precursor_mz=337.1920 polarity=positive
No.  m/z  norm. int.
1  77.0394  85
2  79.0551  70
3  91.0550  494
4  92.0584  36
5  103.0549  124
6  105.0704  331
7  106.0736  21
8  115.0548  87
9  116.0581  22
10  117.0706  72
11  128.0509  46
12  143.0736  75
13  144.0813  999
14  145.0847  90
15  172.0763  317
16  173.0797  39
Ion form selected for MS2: [M+H]+
Empirical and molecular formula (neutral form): C21H24N2O2
Which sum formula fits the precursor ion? C21H25N2O2+
MS2 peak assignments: 172.0763 C11H10NO+, 144.0813 C10H10N+, 143.0736 C10H9N+, 115.0548 C9H7+, 105.0704 C8H9+, 103.0549 C8H7+, 91.0550 C7H7+, 77.0394 C6H5+
Structure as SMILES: C(CCO)(c1ccccc1)N(C)Cc1cc2ccccc2n(C)c1=O
Instrument: Bruker timsTOF Pro 2
Energy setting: 60 eV
Collision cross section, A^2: 181.4
